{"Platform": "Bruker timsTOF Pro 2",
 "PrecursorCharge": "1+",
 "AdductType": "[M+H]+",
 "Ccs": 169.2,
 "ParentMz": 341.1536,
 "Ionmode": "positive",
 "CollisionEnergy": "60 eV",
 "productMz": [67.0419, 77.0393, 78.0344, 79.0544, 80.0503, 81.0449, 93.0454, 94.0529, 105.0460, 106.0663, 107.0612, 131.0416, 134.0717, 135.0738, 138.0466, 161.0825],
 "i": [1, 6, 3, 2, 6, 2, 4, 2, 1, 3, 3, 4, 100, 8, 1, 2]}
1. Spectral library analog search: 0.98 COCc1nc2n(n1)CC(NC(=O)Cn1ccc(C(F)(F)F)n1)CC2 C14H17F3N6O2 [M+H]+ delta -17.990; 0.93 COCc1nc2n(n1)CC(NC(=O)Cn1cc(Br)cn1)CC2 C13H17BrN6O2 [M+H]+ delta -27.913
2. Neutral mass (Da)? 340.1459
3. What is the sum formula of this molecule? C14H18F2N6O2
4. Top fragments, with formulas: 134.0717 C7H8N3+, 131.0416 C5H5F2N2+
5. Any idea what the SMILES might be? c1(C(F)F)ccn(CC(=O)NC2CCc3nc(COC)nn3C2)n1
